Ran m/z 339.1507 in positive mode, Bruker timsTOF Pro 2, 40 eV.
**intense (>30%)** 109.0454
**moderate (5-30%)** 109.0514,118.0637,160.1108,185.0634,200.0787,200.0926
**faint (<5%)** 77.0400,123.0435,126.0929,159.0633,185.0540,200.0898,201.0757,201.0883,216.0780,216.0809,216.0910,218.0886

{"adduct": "[M+H]+", "neutral_mass": "338.1442", "formula": "C17H20F2N2O3", "fragments": "200.0926 C12H12N2O+; 185.0540 C8H7F2N2O+; 159.0633 C8H9F2O+; 126.0929 C7H12NO+; 123.0435 C7H7O2+; 118.0637 C8H8N+; 109.0514 C6H7NO+; 109.0454 C7H6F+", "smiles": "c1ccc(C)c(NC(=O)C(=O)NCC2CC=CCC2)c1OC(F)F"}
